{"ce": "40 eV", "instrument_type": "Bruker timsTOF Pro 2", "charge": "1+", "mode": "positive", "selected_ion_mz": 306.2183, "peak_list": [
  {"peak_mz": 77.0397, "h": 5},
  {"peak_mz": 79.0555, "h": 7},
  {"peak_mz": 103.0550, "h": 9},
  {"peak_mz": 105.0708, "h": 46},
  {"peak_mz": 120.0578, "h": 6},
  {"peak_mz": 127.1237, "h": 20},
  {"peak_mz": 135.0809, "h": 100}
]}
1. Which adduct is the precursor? [M+H]+
2. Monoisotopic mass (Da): 305.2103
3. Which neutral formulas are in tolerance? C17H27N3O2 (+2.3 ppm), C16H32ClNO2 (-3.7 ppm), C12H28ClN7 (+5.1 ppm), C14H31N3O2S (-8.8 ppm); 9 CHNOPSFCl formulas within 10 ppm
4. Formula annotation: C17H27N3O2
5. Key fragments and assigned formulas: 135.0809 C9H11O+; 127.1237 C7H15N2+; 105.0708 C8H9+
6. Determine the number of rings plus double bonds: 6
7. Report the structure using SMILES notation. CCC(C(N)=O)N1CCN(C(C)c2ccccc2OC)CC1
8. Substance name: 2-{4-[1-(2-methoxyphenyl)ethyl]piperazin-1-yl}butanamide
